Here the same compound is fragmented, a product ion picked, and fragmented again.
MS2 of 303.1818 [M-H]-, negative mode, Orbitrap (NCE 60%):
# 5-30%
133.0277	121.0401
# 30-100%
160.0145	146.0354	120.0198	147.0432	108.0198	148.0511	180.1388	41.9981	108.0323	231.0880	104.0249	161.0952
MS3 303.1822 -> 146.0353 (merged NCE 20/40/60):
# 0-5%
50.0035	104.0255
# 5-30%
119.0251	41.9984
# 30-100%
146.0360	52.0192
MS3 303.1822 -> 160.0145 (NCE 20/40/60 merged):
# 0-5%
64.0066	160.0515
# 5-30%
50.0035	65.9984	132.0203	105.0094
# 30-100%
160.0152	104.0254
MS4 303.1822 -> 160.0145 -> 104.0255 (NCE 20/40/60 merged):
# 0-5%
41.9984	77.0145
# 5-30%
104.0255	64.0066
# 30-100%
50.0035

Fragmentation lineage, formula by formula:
C16H23N4O2- -(C9H19NO)-> C7H4N3O-
C16H23N4O2- -(C9H21N)-> C7H2N3O2- -(C2O2)-> C5H2N3-
{"formula": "C16H24N4O2", "smiles": "Cc1nn2cc[nH]c(=O)c2c1C(=O)N(CC(C)C)CC(C)C"}
